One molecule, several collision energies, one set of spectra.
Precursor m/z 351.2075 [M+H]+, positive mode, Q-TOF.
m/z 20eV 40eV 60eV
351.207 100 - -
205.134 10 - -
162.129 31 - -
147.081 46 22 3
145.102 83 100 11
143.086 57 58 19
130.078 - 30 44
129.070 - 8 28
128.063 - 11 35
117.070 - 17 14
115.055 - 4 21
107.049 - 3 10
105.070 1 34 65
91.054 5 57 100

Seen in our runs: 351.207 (C22H27N2O2+) tops the low-energy scan, 91.054 (C7H7+) tops the high-energy scan.
- Elemental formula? C22H26N2O2
- Any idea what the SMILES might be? Cc1cccc(CC2CN(C(=O)NC(C)C3COc4ccccc43)C2)c1
